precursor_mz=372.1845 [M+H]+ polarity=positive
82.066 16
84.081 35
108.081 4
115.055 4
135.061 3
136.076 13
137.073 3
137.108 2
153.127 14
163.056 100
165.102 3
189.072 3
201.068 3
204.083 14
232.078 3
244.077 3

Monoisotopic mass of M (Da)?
371.1758
Give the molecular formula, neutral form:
C19H22FN5O2
Peak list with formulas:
163.056 C10H8FO+; 84.081 C5H10N+; 82.066 C5H8N+
Which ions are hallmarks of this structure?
84.081 = tetrahydropyridinium (piperidine type)
Contained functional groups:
amide, secondary amine, benzene ring, piperidine, furan, aryl fluoride
Suggested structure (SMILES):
Cc1c(CNC(=O)c2nnn(C3CCNCC3)c2C)oc2ccc(F)cc12
MS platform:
Bruker timsTOF Pro 2
Which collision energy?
40 eV
Collision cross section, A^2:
206.6
